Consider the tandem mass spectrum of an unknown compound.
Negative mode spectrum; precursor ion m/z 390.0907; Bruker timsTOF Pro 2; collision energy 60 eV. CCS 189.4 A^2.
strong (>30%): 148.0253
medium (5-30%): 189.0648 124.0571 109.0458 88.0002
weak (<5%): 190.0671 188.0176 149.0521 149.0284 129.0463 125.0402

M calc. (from [M-H]-): 390.0907 + 1.0073 = 391.0980 Da
Elemental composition C16H17F4N3O2S (+0.6 ppm, RDBE 8), picked from 160 formulas within 10 ppm.
Going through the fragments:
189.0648 C8H8F3N2-, loss of C8H8FNO2S
149.0521 C8H6FN2-, loss of C8H10F3NO2S
109.0458 C7H6F-, loss of C9H10F3N3O2S
Substructures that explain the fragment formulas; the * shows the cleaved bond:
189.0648 *C1CCc2nc(C(F)(F)F)cn2C1
109.0458 *c1cc(C)cc(F)c1
Best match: Cc1cc(F)cc(S(=O)(=O)NCC2CCc3nc(C(F)(F)F)cn3C2)c1 [C16H17F4N3O2S]
Without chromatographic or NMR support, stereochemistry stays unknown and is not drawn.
